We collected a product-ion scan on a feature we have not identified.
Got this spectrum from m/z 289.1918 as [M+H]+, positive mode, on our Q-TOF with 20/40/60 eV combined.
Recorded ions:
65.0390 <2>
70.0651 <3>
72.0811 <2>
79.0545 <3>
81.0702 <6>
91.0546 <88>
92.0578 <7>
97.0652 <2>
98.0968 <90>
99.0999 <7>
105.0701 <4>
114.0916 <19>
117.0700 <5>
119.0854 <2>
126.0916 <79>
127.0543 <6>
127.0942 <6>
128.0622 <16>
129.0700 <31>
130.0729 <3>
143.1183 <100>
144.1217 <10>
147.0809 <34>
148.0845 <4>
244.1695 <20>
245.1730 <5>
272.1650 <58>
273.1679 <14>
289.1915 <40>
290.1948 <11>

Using [M+H]+, the arithmetic 289.1918 - 1.0073 gives 288.1845 Da for M.
Got 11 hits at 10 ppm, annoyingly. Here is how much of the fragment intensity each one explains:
C14H25FN2O3 -1.4 ppm, 59%
C17H24N2O2 +2.6 ppm, 90%
C10H21FN8O +7.9 ppm, 66%
C14H28N2O2S -9.1 ppm, 49%
C17H24N2O2 is favoured by the fragmentation data (+2.6 ppm; RDBE 7).
So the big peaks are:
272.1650 C17H22NO2+, loss of ammonia (H3N)
244.1695 C16H22NO+, loss of formamide (or NH3 + CO) (CH3NO)
147.0809 C10H11O+, loss of C7H14N2O
143.1183 C7H15N2O+, loss of C10H10O
129.0700 C10H9+, loss of C7H16N2O2
126.0916 C7H12NO+, loss of C10H13NO
114.0916 C6H12NO+, loss of C11H13NO
98.0968 C6H12N+, loss of C11H13NO2
91.0546 C7H7+, loss of C10H18N2O2; benzyl/tropylium
Formula C17H24N2O2 - structure CC1CCC(C(N)=O)CN1C(=O)CCCc1ccccc1.
Mirror-image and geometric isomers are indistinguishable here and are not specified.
